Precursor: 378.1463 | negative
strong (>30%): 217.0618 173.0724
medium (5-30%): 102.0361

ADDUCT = [M-H]-
CANDIDATE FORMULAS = C21H21N3O4 (+1.0 ppm), C16H24F3N3O2S (-1.5 ppm), C11H28ClFN5O4P (-4.1 ppm), C13H22FN5O7 (+8.6 ppm); 94 CHNOPSFCl formulas within 10 ppm
FORMULA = C21H21N3O4
RDBE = 13
SMILES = CCn1nc(C(=O)OCC(=O)Nc2cc(C)ccc2C)c2ccccc2c1=O
INSTRUMENT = Bruker timsTOF Pro 2
COLLISION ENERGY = 20 eV
CCS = 196.6
